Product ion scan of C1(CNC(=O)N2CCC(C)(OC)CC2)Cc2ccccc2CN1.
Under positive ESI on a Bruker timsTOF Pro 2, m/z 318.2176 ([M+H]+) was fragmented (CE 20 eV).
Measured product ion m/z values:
tall (30-100%): 189.103, 130.123, 318.219 | medium (5-30%): 98.097 | short (0-5%): 105.071
